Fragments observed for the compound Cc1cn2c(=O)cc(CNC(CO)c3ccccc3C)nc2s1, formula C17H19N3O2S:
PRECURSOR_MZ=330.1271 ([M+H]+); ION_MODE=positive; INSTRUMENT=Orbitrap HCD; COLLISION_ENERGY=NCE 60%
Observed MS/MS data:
55.018 21
73.011 5
79.054 4
82.029 10
91.054 50
93.070 36
105.070 16
107.085 6
115.032 40
115.054 86
116.062 5
117.070 100
135.080 6
141.048 6
151.032 39
153.048 6
167.027 30
168.059 8
179.028 29
196.054 15
